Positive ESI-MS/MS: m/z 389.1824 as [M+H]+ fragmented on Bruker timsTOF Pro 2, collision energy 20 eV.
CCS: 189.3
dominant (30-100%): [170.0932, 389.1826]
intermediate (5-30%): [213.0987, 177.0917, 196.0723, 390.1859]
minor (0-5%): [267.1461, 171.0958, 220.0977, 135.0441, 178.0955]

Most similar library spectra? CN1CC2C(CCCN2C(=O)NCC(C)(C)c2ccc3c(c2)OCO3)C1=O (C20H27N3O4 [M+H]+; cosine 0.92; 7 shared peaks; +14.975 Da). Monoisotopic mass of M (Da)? 388.1747. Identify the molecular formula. C19H24N4O5. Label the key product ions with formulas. 267.1461 C12H19N4O3+, 220.0977 C12H14NO3+, 213.0987 C8H13N4O3+, 196.0723 C8H10N3O3+, 177.0917 C11H13O2+, 170.0932 C7H12N3O2+. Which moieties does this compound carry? imide, urea, benzene ring, pyrrolidine. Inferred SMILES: CN1C(=O)NC2(CCN(C(=O)NCC(C)(C)c3ccc4c(c3)OCO4)C2)C1=O.
